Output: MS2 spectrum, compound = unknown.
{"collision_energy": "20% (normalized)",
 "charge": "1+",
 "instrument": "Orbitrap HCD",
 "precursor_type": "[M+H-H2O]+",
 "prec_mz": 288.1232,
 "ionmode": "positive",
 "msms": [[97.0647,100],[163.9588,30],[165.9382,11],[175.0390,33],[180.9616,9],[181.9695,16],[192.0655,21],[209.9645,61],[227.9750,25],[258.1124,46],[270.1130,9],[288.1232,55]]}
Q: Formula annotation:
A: C16H19NO5
Q: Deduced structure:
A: c12oc(C(=O)NCC3(O)CCOCC3)cc1cccc2OC
